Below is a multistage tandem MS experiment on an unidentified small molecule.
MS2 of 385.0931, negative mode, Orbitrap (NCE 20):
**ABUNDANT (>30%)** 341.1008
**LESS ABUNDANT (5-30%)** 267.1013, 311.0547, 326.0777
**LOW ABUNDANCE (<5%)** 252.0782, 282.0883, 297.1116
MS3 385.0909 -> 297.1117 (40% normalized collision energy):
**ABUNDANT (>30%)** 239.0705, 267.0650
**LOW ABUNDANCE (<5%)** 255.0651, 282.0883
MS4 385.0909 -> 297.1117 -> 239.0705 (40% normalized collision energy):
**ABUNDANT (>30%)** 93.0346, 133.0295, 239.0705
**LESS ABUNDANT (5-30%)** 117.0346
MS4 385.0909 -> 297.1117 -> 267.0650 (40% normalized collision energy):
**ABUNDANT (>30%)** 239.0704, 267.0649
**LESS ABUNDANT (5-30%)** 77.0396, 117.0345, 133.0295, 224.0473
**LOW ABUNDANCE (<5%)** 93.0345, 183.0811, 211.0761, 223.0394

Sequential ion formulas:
C20H17O8- -(C2O4)-> C18H17O4- -(C3H6O)-> C15H11O3-
C20H17O8- -(C2O4)-> C18H17O4- -(C2H6)-> C16H11O4-
Adduct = [M-H]-
Formula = C20H18O8
Smiles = COc1c(C2=CC(=O)CC(OC)C(=O)O2)cc(O)c(-c2ccc(O)cc2)c1O
